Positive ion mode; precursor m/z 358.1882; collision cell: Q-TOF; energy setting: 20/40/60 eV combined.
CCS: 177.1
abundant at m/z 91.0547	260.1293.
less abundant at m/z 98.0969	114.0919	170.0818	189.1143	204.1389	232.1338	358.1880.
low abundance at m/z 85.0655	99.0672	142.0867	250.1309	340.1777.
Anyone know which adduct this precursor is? [M+H]+. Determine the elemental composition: C18H23N5O3. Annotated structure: Cn1ncnc1NC(=O)CN1CCCCC(OCc2ccccc2)C1=O.
